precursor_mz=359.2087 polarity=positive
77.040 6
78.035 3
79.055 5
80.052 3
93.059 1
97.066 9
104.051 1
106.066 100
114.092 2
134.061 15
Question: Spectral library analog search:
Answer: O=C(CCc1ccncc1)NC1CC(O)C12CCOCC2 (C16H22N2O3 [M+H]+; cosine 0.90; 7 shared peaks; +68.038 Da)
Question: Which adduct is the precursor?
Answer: [M+H]+
Question: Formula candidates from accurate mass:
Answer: C19H26N4O3 (+2.6 ppm), C19H26F4N2 (-5.0 ppm), C13H31FN4O4S (-10.0 ppm); 43 CHNOPSFCl formulas within 10 ppm
Question: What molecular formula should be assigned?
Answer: C19H26N4O3
Question: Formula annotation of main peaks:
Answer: 134.061 C8H8NO+, 106.066 C7H8N+, 97.066 C6H9O+
Question: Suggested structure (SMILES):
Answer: CC(C)c1noc(C(NC(=O)CCc2ccncc2)C2CCOCC2)n1
Question: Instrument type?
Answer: Bruker timsTOF Pro 2
Question: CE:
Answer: 60 eV
Question: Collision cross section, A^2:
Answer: 190.9
